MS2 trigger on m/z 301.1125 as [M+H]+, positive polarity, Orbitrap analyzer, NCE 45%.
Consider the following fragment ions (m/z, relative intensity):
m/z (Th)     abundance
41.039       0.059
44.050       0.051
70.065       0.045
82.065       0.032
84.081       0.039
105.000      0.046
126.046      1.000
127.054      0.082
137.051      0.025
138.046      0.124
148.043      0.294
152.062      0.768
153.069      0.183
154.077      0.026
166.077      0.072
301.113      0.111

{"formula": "C12H17FN4O2S", "rdbe": "6", "groups": "aniline nitrogen; sulfonamide; pyrimidine; aryl fluoride", "smiles": "CN(CC1CN(c2ncncc2F)C1)S(=O)(=O)C1CC1", "name": "N-{[1-(5-fluoropyrimidin-4-yl)azetidin-3-yl]methyl}-N-methylcyclopropanesulfonamide"}
